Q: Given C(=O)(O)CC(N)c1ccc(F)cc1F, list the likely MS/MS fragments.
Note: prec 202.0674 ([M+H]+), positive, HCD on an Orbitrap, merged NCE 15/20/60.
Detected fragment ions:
- LARGE [30-100%]: 115.0350 [C6H5F2+]	143.0302
- MEDIUM [5-30%]: 113.0393	185.0409 [C9H7F2O2+]
- SMALL [0-5%]: 43.0178 [C2H3O+]	75.0226 [C6H3+]	95.0288 [C6H4F+]	119.0488	123.0239	202.0675 [C9H10F2NO2+]
